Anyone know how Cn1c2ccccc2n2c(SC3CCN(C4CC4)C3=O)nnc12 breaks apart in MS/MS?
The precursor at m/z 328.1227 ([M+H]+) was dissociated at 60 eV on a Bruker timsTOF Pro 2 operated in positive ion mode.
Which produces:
> 30 %: 119.0609; 129.0452; 146.0719
5–30 %: 70.0657 [C4H8N+]; 77.0390 [C6H5+]; 82.0656 [C5H8N+]; 92.0500 [C6H6N+]; 96.0446 [C5H6NO+]; 102.0345; 118.0533; 131.0607; 145.0769; 158.0646 [C7H12NOS+]; 173.0827 [C9H9N4+]
≤ 5 %: 68.0499 [C4H6N+]; 96.0812 [C6H10N+]; 128.0524 [C6H10NS+]; 144.0560; 156.0488 [C7H10NOS+]; 204.0474
